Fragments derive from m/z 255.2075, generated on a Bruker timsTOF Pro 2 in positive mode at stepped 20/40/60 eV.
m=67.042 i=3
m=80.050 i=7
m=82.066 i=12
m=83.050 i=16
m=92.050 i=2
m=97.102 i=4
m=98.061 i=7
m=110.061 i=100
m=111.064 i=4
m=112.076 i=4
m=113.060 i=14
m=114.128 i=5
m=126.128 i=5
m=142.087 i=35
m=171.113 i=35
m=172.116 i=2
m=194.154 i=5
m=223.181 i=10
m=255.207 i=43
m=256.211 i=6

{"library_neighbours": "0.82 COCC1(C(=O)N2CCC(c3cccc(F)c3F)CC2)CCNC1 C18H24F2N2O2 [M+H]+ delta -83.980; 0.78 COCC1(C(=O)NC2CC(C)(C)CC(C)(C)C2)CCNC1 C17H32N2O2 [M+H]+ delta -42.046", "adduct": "[M+H]+", "neutral_mass": "254.1994", "formula": "C14H26N2O2", "rdbe": "3", "smiles": "O=C(NC1C(C)(C)C1(C)C)C1(COC)CCNC1"}
